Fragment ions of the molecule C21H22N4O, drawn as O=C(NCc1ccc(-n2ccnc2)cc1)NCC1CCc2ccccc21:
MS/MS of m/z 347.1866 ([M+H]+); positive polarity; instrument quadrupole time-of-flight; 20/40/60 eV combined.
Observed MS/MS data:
# s, above 30% of base peak
200.083, 347.188
# m, 5-30%
130.066, 157.077, 158.085, 172.088, 174.103
# w, below 5%
144.069, 145.076
CCS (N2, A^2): 195.3
